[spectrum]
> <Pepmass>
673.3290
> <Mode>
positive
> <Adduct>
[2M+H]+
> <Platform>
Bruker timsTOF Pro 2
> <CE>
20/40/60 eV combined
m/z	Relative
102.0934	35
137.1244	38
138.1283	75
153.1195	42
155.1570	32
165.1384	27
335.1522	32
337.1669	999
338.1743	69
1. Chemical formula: C18H25ClN2O2
2. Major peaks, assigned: 155.1570 C9H19N2+; 138.1283 C9H16N+; 102.0934 C5H12NO+
3. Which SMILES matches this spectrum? Cc1ccc(Cl)cc1OCC(=O)N1CC2(CCNCC2)CC1C
